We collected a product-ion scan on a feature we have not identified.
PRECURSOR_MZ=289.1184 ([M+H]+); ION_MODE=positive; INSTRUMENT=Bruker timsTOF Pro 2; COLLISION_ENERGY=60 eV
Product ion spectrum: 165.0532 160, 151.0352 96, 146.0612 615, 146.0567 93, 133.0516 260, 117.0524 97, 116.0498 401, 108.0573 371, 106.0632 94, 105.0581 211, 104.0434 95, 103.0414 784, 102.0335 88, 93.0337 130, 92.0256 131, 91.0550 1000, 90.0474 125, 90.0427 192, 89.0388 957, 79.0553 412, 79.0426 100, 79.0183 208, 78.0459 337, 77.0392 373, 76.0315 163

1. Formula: C15H16N2O4
2. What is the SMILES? COc1ccc(OC)c(-c2cc(C(=O)NC3CC3)no2)c1
